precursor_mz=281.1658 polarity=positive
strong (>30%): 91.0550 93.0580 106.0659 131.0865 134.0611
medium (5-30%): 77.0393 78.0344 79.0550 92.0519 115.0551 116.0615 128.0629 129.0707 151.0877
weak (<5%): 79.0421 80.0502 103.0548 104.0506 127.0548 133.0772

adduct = [M+H]+
formula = C18H20N2O
fragments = 106.0659 C7H8N+; 93.0580 C6H7N+; 91.0550 C7H7+
diagnostic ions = 91.0550 = benzyl/tropylium; 77.0393 = phenyl
smiles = O=C(CCc1cccnc1)NC1CCCc2ccccc21
instrument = Bruker timsTOF Pro 2
collision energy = 60 eV
ccs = 163.9
